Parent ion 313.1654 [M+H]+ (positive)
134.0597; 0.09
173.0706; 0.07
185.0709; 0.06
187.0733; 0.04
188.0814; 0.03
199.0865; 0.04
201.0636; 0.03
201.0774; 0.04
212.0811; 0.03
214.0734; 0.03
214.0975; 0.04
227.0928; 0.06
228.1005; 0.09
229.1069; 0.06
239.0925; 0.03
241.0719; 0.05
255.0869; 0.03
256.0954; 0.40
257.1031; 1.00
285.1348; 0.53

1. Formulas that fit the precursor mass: C14H24ClF3N2 (+0.4 ppm), C17H20N4O2 (-1.6 ppm), C12H20F4N4O (+2.6 ppm), C16H24O6 (+2.7 ppm), C10H25FN6S2 (+4.8 ppm); 17 CHNOPSFCl formulas within 5 ppm
2. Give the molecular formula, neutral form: C17H20N4O2
3. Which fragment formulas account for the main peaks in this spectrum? 285.1348 C15H17N4O2+, 257.1031 C13H13N4O2+, 256.0954 C13H12N4O2+, 229.1069 C12H13N4O+, 227.0928 C12H11N4O+
4. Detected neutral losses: C2H4 (ethylene) to 285.1348
5. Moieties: benzene ring; pyrazole
6. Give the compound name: 7-ethoxy-2-(4-ethoxyphenyl)-3,4-dimethyl-2H-pyrazolo[3,4-d]pyridazine
7. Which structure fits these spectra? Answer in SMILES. CCOc1ccc(-n2nc3c(OCC)nnc(C)c3c2C)cc1
8. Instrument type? Orbitrap ID-X
9. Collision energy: NCE 60%
